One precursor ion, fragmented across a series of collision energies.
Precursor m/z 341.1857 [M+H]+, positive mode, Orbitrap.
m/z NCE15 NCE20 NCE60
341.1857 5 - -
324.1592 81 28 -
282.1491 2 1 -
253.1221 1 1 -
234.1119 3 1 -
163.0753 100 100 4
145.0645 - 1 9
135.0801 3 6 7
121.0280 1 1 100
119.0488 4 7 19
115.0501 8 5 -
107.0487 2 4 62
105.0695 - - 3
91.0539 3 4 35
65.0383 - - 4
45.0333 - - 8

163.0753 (C10H11O2+) rules the low-energy spectrum, and 121.0280 (C7H5O2+) rules the high-energy one.
FRAGMENTS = 324.1592 C20H22NO3+; 163.0753 C10H11O2+; 121.0280 C7H5O2+; 119.0488 C8H7O+; 107.0487 C7H7O+; 91.0539 C7H7+
FORMULA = C20H24N2O3
SMILES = CCCOc1ccccc1C(=O)N(CCC(N)=O)Cc1ccccc1
